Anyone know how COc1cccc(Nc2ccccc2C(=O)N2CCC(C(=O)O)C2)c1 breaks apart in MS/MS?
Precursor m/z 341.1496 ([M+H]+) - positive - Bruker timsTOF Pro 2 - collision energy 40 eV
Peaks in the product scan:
183.068 52
211.063 18
226.087 100
